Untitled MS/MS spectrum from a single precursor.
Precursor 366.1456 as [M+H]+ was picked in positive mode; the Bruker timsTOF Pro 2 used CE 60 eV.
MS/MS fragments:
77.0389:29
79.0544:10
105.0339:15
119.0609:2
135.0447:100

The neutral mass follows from [M+H]+ as 366.1456 - 1.0073 = 365.1383 Da.
87 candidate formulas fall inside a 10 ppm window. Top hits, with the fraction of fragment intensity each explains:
C13H19N9O2S +0.2 ppm, 100%
C17H20FN3O5 -1.0 ppm, 100%
C20H19N3O4 +2.1 ppm, 100%
C18H24NO5P -2.4 ppm, 100%
C19H24ClNO4 -2.9 ppm, 100%
Fragment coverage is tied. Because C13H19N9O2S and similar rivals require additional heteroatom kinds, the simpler C20H19N3O4 is chosen (+2.1 ppm; RDBE 13).
Key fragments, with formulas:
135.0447 C8H7O2+, loss of C12H13N3O2; methylenedioxybenzyl or methoxybenzoyl
105.0339 C7H5O+, loss of C13H15N3O3
79.0544 C6H7+, loss of C14H13N3O4
77.0389 C6H5+, loss of C14H15N3O4; phenyl
Annotated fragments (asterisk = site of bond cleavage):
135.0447 *Cc1ccc2c(c1)OCO2
79.0544 *c1ccccc1
77.0389 *c1ccccc1
Pretty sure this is c1(CCCC(=O)NCc2ccc3c(c2)OCO3)nc(-c2ccccc2)no1 - formula checks out as C20H19N3O4.
Closely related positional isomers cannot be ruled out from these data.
